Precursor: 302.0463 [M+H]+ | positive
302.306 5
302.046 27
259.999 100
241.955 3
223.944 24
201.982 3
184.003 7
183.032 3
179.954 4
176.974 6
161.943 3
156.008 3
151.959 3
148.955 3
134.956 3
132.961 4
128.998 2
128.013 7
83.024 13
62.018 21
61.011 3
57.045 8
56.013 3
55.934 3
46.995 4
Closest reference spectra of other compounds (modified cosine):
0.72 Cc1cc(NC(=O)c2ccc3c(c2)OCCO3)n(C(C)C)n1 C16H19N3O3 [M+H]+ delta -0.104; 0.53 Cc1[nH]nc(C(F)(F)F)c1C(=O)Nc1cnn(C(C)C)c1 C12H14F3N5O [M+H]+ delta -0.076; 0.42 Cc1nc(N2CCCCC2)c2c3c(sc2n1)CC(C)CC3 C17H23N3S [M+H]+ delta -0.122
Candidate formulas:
C12H13Cl2N3O2 (+1.8 ppm), C13H10F3NO2S (+2.0 ppm), C8H11ClF3N5S (+4.8 ppm); 25 CHNOPSFCl formulas within 5 ppm
Candidate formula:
C12H13Cl2N3O2
Can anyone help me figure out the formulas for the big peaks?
259.999 C9H8Cl2N3O2+, 132.961 C5H3Cl2+, 83.024 C3H3N2O+
Losses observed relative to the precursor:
C3H6 (propene) to 259.999
Annotated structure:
Cc1n[nH]c(=O)n1-c1cc(OC(C)C)c(Cl)cc1Cl
Instrument:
Orbitrap ID-X, MSn scans merged into one pseudo-MS2
Collision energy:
merged NCE 20/30/40/60
